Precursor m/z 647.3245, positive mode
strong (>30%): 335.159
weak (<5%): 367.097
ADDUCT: [2M+Na]+
FORMULA: C15H24N2O5
INSTRUMENT: Bruker timsTOF Pro 2
COLLISION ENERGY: stepped 20/40/60 eV
CCS: 242.0
